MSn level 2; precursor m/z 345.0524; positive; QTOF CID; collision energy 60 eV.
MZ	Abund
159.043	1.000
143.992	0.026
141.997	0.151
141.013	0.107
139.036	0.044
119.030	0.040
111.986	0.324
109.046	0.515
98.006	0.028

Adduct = [M+H]+
Precursor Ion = C14H12F3N2O3S+
Fragments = 159.043 C8H6F3+
Formula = C14H11F3N2O3S
Rdbe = 9
Smiles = O=C(Cc1ccccc1C(F)(F)F)NCc1nc(C(=O)O)cs1
